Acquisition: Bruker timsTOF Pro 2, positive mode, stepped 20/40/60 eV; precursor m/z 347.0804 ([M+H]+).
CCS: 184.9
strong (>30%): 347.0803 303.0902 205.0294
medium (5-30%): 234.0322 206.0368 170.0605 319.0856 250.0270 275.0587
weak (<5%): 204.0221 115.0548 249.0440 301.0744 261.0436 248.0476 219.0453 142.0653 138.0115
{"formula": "C17H15ClN2O4", "groups": "carboxylic acid; amide; benzene ring; pyridine; pyrrolidine; aryl chloride", "smiles": "O=C(O)C1CCCN1C(=O)c1ccc(Oc2ccncc2)c(Cl)c1"}
